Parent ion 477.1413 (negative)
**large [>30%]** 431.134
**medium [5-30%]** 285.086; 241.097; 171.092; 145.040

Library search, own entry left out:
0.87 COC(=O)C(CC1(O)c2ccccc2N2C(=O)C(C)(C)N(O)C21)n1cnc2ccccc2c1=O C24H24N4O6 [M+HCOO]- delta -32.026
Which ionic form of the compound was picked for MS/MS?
[M+HCOO]-
Neutral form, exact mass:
432.1434
Neutral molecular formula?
C23H20N4O5
What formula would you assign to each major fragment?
241.097 C14H13N2O2-; 145.040 C8H5N2O-
Assigned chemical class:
Carboxylic acids and derivatives / Amino acids, peptides, and analogues
Can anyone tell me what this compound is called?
Tryptoquivaline G
Structural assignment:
c12ccccc1N1C(=O)C(C)(C)N(O)C1C21CC(n2cnc3ccccc3c2=O)C(=O)O1
Most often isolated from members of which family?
Trichocomaceae
Which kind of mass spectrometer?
Orbitrap ID-X
CE:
NCE 15
